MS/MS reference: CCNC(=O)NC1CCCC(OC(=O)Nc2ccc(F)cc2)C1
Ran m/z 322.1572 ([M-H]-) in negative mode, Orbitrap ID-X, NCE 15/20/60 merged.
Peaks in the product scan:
n,Ion m/z,INTENSITY,Annotation
1,41.9979,39,CNO-
2,57.0339,101,C3H5O-
3,87.0555,27,C3H7N2O-
4,95.0493,81,C6H7O-
5,112.0758,148,C6H10NO-
6,114.0914,341,C6H12NO-
7,185.1280,1000,C9H17N2O2-
